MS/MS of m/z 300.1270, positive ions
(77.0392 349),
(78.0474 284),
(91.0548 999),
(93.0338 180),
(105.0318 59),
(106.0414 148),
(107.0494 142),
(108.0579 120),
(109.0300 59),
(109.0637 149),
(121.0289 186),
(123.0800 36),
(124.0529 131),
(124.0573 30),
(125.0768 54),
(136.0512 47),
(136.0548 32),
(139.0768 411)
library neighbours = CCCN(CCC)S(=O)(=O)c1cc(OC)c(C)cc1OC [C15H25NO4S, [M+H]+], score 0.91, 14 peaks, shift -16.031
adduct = [M+H]+
neutral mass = 299.1191
candidate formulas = C13H19FN3O2P (-0.6 ppm), C11H22FNO5S (-1.8 ppm), C14H21NO4S (+2.0 ppm), C11H19F2NO6 (+5.6 ppm); 28 CHNOPSFCl formulas within 10 ppm
formula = C14H21NO4S
precursor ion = C14H22NO4S+
fragments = 139.0768 C8H11O2+, 109.0637 C7H9O+, 108.0579 C7H8O+, 107.0494 C7H7O+, 106.0414 C7H6O+, 105.0318 C7H5O+, 91.0548 C7H7+, 77.0392 C6H5+
diagnostic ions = 77.0392 = phenyl
smiles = Cc1cc(OC)c(S(=O)(=O)NC2CCCC2)cc1OC
name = N-cyclopentyl-2,5-dimethoxy-4-methylbenzene-1-sulfonamide
instrument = Bruker timsTOF Pro 2
collision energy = 60 eV
ccs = 237.5
